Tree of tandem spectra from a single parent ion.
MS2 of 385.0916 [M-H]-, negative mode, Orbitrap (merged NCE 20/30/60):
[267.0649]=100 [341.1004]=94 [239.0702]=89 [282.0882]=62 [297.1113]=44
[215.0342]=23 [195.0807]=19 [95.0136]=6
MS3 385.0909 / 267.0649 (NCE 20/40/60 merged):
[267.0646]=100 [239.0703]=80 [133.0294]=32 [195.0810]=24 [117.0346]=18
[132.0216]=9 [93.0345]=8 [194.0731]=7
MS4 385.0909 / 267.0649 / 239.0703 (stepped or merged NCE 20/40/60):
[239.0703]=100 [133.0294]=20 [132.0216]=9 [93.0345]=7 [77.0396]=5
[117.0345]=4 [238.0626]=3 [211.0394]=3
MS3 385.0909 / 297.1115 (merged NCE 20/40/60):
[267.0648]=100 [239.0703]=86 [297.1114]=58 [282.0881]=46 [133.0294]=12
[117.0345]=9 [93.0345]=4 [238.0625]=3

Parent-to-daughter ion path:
C20H17O8-, minus C4H6O4 gives C16H11O4-, minus CO gives C15H11O3-
C20H17O8-, minus C2O4 gives C18H17O4-
FORMULA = C20H18O8
CLASS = Benzene and substituted derivatives / Biphenyls and derivatives
SMILES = COc1cc(C2=CC(=O)OC2CC(=O)O)c(OC)c(O)c1-c1ccc(O)cc1
